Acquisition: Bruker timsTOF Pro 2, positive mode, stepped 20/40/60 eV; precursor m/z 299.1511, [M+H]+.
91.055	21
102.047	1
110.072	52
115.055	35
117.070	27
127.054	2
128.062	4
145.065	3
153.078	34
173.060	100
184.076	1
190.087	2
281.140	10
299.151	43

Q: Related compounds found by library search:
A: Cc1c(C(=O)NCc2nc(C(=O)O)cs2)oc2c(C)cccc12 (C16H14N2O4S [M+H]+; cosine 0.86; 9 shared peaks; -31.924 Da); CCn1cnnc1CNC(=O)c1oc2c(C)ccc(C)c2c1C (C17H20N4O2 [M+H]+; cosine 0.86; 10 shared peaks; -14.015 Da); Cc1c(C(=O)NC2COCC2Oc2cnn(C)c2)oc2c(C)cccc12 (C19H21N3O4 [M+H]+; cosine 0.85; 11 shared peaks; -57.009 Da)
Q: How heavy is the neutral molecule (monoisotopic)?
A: 298.1430
Q: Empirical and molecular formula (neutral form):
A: C16H18N4O2
Q: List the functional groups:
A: amide, benzene ring, furan
Q: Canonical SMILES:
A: Cc1nc(CCNC(=O)c2oc3c(C)cccc3c2C)n[nH]1
Q: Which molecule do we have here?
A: 3,7-dimethyl-N-[2-(5-methyl-1H-1,2,4-triazol-3-yl)ethyl]-1-benzofuran-2-carboxamide
